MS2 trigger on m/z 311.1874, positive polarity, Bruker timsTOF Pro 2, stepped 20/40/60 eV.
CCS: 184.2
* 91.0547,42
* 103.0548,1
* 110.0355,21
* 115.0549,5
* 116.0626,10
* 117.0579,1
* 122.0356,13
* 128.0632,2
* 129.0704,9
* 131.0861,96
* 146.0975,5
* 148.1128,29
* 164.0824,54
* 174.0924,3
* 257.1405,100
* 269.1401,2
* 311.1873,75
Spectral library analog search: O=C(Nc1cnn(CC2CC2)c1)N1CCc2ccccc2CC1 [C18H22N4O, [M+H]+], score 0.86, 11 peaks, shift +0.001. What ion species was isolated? [M+H]+. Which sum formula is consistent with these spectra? C18H22N4O. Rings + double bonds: 10. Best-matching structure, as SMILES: O=C(Nc1cnn(CC2CC2)c1)N1Cc2ccccc2C1CC.
